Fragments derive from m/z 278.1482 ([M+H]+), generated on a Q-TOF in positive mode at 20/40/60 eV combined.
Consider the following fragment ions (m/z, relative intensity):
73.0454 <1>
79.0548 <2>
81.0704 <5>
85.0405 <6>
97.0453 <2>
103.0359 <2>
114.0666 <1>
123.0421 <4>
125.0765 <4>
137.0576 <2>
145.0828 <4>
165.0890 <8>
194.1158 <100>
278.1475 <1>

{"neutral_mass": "277.1402", "precursor_ion": "C12H19F3N3O+", "fragments": "194.1158 C9H15F3N+; 165.0890 C8H12F3+; 123.0421 C5H6F3+; 85.0405 C3H5N2O+; 81.0704 C6H9+", "formula": "C12H18F3N3O", "rdbe": "4", "groups": "secondary amine; trifluoromethyl", "smiles": "Cc1noc(CNC2CCCCC2CC(F)(F)F)n1"}
